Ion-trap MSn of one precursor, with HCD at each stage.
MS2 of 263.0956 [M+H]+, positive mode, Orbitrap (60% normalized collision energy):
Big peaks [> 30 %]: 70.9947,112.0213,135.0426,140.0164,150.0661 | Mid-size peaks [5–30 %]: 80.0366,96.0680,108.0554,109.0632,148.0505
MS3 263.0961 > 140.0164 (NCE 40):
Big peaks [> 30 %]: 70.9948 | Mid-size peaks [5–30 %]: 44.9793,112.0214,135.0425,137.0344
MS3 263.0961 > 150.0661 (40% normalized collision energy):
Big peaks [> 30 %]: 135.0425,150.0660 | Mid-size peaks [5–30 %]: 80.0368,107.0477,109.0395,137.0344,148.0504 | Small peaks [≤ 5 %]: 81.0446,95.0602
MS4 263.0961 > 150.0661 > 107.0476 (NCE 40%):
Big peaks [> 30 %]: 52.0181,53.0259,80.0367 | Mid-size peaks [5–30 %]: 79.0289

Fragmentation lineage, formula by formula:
C12H15N4OS+ -(C6H9N3)-> C6H6NOS+
C12H15N4OS+ -(C5H7NS)-> C7H8N3O+ -(C2H3O)-> C5H5N3+
Which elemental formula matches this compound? C12H14N4OS
Give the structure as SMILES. CNc1ccc(NC(=O)c2sc(C)nc2C)cn1
